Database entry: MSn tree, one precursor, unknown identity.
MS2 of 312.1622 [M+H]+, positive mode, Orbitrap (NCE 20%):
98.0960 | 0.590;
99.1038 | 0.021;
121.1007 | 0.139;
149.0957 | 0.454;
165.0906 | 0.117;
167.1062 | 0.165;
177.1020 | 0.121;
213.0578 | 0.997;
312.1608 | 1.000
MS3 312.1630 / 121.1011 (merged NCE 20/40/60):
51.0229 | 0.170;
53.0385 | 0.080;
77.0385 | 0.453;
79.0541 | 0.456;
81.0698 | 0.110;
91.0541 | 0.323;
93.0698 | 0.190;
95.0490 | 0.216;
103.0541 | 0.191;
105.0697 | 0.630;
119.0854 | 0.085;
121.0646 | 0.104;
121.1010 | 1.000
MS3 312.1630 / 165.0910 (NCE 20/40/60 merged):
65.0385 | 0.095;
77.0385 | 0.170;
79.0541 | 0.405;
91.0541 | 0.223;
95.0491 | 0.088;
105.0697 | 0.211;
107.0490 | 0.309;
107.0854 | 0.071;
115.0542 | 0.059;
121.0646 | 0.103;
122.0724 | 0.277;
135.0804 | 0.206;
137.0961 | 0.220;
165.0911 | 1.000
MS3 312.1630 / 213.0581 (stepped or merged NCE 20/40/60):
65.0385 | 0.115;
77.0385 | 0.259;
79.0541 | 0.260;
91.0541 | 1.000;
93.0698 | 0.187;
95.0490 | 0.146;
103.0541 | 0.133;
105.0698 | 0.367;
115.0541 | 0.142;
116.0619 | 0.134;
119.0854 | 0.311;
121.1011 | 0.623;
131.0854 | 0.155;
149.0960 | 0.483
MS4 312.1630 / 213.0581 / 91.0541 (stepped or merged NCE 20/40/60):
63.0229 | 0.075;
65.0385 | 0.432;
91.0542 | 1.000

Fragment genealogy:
C16H26NO3S+, minus C7H13NO3S gives C9H13+
C16H26NO3S+, minus C6H13N gives C10H13O3S+
Neutral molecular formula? C16H25NO3S. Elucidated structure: COc1c(C)cc(S(=O)(=O)N2CCCCCC2)c(C)c1C.
